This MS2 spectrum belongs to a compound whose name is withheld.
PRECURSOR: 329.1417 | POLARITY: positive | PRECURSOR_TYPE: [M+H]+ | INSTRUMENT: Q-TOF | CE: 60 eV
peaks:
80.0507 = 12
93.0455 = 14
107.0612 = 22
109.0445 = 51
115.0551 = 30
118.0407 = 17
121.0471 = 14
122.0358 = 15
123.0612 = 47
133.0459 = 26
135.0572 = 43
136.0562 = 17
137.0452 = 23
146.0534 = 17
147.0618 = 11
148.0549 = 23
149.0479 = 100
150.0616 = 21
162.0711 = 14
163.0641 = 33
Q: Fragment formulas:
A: 162.0711 C10H9FN+, 148.0549 C9H7FN+, 146.0534 C10H7F+, 136.0562 C8H7FN+, 133.0459 C9H6F+, 123.0612 C8H8F+, 121.0471 C8H6F+, 109.0445 C7H6F+
Q: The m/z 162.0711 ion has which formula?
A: C10H9FN+
Q: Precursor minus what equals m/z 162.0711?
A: C7H9N3O2
Q: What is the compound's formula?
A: C17H17FN4O2
Q: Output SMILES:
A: Cc1cc(C2CN(c3ncnc4onc(C)c34)CCO2)ccc1F
